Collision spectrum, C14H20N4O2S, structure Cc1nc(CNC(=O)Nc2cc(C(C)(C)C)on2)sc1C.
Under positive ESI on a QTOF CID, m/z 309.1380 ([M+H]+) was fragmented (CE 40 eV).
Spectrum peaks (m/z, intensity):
above 30% of base peak: 126.038 / 167.082 | 5-30%: 86.019 | below 5%: 85.011 / 141.103 / 169.043
Ion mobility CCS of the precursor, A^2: 180.8
